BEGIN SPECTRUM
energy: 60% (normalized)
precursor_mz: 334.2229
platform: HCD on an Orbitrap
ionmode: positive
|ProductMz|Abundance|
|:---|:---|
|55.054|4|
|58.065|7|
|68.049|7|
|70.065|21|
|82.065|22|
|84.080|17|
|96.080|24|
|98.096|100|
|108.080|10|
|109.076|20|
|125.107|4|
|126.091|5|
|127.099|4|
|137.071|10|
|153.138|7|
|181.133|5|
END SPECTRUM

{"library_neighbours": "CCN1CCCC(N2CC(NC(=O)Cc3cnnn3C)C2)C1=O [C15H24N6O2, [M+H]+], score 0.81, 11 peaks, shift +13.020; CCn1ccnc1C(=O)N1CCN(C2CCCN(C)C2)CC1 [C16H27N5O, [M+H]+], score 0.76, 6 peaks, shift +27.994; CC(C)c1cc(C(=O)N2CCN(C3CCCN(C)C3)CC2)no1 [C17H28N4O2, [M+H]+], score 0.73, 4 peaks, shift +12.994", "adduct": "[M+H]+", "candidate_formulas": "C12H27F4N5O (+1.4 ppm), C16H31NO6 (+1.5 ppm), C17H27N5O2 (-2.6 ppm); 6 CHNOPSFCl formulas within 5 ppm", "formula": "C17H27N5O2", "fragments": "98.096 C6H12N+; 96.080 C6H10N+; 82.065 C5H8N+", "rdbe": "7", "smiles": "C(C(=O)NC1CN(C2CCCN(CC)C2=O)C1)c1cc(C)nn1C"}
